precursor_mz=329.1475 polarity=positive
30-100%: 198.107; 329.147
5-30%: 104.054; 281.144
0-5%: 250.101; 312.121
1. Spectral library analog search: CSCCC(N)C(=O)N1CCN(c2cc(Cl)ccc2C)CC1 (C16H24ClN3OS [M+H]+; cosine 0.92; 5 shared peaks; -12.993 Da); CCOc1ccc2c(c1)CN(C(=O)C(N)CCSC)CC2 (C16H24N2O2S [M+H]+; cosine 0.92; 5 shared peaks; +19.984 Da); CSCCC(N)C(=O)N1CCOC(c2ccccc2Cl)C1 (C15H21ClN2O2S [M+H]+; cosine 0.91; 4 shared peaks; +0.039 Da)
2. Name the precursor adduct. [M+H]+
3. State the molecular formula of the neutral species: C14H24N4OS2
4. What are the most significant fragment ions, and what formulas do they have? 281.144 C13H21N4OS+, 198.107 C9H16N3S+, 104.054 C4H10NS+
5. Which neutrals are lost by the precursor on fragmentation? CH4S (methanethiol) to 281.144
6. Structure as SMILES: c1(C)nc(N2CCN(C(=O)C(N)CCSC)CC2)sc1C
7. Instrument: Bruker timsTOF Pro 2
8. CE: 20 eV
